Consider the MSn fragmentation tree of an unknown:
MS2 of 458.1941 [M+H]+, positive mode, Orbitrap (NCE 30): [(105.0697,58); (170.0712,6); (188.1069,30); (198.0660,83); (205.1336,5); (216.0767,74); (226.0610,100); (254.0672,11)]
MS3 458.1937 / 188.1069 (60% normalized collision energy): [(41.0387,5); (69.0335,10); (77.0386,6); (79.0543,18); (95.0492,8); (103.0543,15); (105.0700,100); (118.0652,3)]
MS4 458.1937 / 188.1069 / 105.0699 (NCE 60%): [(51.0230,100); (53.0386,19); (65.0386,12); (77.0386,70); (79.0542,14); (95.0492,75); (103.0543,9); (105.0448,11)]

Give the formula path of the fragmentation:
C24H24N7O3+, minus C12H10N6O2 gives C12H14NO+, minus C4H5NO gives C8H9+
Composition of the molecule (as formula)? C24H23N7O3. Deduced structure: O=C(Cn1cnc2c(nnn2-c2ccccc2)c1=O)NCc1ccccc1CN1CCCC1=O.
